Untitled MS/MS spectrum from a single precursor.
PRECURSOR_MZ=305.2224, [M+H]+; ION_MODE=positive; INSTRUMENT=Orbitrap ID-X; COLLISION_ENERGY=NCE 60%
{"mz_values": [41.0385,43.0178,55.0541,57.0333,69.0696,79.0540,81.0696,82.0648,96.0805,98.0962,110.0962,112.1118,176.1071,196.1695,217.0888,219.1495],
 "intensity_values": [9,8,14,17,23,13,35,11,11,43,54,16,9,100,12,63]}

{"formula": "C18H28N2O2", "smiles": "c1nccc(OCC2CCN(CC3CCCOC3)CC2)c1C"}
